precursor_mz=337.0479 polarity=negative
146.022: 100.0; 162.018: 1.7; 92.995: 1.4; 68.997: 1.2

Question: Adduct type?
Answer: [M-H]-
Question: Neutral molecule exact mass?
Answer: 338.0548
Question: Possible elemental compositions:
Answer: C12H13F3N2O4S (+1.1 ppm), C7H14ClF3N6O2S (+3.6 ppm), C9H20ClFN2O4S2 (+4.4 ppm); 122 CHNOPSFCl formulas within 10 ppm
Question: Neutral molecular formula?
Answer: C12H13F3N2O4S
Question: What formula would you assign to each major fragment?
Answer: 146.022 C6H3F3N-
Question: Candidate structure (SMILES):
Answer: O=C(O)C1CCCCN1S(=O)(=O)c1cccnc1C(F)(F)F
Question: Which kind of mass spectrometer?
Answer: Bruker timsTOF Pro 2
Question: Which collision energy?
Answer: 60 eV
Question: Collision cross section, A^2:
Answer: 164.5
